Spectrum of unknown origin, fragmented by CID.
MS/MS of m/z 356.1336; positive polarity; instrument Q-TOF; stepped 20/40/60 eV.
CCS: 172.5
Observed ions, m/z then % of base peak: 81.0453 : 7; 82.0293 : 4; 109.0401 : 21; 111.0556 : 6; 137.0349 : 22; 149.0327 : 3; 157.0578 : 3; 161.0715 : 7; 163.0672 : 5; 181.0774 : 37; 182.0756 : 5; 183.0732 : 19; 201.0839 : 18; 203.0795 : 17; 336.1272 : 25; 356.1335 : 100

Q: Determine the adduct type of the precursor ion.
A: [M+H]+
Q: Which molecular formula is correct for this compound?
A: C15H16F3N5O2
Q: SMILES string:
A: COc1ccc(C(=O)N2CCCC(c3ncc(C(F)(F)F)[nH]3)C2)nn1
Q: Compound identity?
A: 3-methoxy-6-{3-[5-(trifluoromethyl)-1H-imidazol-2-yl]piperidine-1-carbonyl}pyridazine
